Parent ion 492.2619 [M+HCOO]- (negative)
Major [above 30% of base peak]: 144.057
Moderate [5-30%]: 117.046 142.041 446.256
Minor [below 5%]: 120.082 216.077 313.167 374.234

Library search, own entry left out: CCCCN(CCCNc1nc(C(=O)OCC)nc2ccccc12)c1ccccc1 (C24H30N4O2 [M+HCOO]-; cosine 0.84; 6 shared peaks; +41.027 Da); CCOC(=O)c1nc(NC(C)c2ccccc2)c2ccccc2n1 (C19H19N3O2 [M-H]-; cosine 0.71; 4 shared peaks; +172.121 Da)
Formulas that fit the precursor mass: C18H35ClFN9O (0.0 ppm), C26H33N5O2 (+0.6 ppm), C20H39Cl2N7 (-1.6 ppm), C23H37ClF3N3 (+2.0 ppm), C22H42Cl2F3N (-2.1 ppm); 37 CHNOPSFCl formulas within 5 ppm
Q: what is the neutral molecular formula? C26H33N5O2
Which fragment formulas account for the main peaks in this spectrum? 446.256 C26H32N5O2-, 374.234 C23H28N5-, 216.077 C11H10N3O2-, 144.057 C8H6N3-, 142.041 C8H4N3-
Report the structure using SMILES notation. CCOC(=O)c1nc(NCCCN2CCN(c3cc(C)ccc3C)CC2)c2ccccc2n1
Compound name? ethyl 4-({3-[4-(2,5-dimethylphenyl)piperazin-1-yl]propyl}amino)quinazoline-2-carboxylate
Instrument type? Orbitrap ID-X, MSn scans merged into one pseudo-MS2
Energy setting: merged NCE 15/20/40/60
